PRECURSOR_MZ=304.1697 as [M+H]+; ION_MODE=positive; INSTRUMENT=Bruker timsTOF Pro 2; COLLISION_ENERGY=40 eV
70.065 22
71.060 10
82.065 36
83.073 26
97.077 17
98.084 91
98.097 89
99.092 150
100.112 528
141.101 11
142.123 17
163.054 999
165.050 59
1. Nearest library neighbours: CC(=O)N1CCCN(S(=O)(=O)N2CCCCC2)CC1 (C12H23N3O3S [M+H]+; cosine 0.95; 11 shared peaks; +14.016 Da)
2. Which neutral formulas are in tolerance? C8H20F3N7O2 (-2.1 ppm), C13H25N3O3S (+2.5 ppm), C18H22FNO2 (-3.4 ppm), C16H21F4N (+4.7 ppm), C11H22FN7S (-5.7 ppm); 19 CHNOPSFCl formulas within 10 ppm
3. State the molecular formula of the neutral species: C13H25N3O3S
4. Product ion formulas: 100.112 C6H14N+, 99.092 C5H11N2+, 98.097 C6H12N+, 98.084 C5H10N2+, 82.065 C5H8N+
5. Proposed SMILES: C1CN(C(C)=O)CCN(S(=O)(=O)N2CCC(C)CC2)C1
